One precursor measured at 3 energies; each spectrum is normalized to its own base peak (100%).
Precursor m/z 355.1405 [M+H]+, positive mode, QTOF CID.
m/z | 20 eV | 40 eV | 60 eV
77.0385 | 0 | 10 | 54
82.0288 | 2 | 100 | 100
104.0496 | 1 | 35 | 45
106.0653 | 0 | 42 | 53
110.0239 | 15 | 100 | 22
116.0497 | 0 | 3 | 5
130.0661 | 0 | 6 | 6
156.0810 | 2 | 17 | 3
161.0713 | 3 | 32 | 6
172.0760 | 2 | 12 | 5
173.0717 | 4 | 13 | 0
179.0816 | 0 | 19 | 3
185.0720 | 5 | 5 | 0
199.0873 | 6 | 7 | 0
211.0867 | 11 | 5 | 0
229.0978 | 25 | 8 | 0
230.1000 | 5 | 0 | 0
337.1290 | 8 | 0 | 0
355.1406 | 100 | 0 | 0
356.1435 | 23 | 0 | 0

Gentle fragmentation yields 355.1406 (C18H19N4O4+) as the main ion, while stronger fragmentation makes 82.0288 (C4H4NO+) the main ion.
Fragment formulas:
229.0978 C13H13N2O2+; 211.0867 C13H11N2O+; 179.0816 C9H11N2O2+; 173.0717 C10H9N2O+; 172.0760 C11H10NO+; 161.0713 C9H9N2O+; 110.0239 C5H4NO2+; 82.0288 C4H4NO+
Q: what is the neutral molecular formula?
C18H18N4O4
Which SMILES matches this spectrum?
O1CC(NC(=O)c2conc2C)C(Oc2cnn(-c3ccccc3)c2)C1
